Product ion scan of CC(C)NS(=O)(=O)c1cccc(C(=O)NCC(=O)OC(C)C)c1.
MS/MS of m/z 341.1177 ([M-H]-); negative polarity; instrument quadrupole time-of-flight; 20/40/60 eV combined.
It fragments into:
tall (> 30 %) | 237.071,281.061,341.119
medium (5–30 %) | 98.997,115.043,122.028,131.038,132.046,223.056,253.066,255.081,299.072
short (≤ 5 %) | 63.964,64.971,157.077,159.033,173.109,195.000,197.052,198.059
CCS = 180.1
